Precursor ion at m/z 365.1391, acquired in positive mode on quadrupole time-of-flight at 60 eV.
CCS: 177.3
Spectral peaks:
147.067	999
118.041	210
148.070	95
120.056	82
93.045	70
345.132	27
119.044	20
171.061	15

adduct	[M+H]+
neutral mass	364.1311
precursor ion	C18H17F4N4+
fragments	147.067 C7H7N4+; 120.056 C6H6N3+; 118.041 C6H4N3+
formula	C18H16F4N4
groups	benzene ring, piperidine, pyrimidine, trifluoromethyl
name	4-fluoro-1-{7H-pyrrolo[2,3-d]pyrimidin-4-yl}-4-[2-(trifluoromethyl)phenyl]piperidine
smiles	FC(F)(F)c1ccccc1C1(F)CCN(c2ncnc3[nH]ccc23)CC1
